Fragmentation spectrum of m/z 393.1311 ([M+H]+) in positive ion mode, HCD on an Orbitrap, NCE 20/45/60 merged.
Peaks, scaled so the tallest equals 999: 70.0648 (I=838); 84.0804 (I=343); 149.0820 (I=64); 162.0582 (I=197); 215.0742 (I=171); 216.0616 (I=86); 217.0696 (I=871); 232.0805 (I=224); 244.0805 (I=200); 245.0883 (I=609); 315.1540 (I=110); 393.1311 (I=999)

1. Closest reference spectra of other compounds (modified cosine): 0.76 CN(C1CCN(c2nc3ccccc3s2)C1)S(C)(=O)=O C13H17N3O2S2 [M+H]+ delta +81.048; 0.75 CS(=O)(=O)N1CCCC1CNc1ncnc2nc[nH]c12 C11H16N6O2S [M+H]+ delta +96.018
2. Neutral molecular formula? C14H19F3N6O2S
3. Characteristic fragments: 70.0648 = pyrrolinium (proline/pyrrolidine immonium)
4. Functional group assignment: sulfonamide; pyrrolidine; trifluoromethyl
5. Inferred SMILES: Cc1c(NCC2CCCN2S(C)(=O)=O)nn2c(C(F)(F)F)nnc2c1C
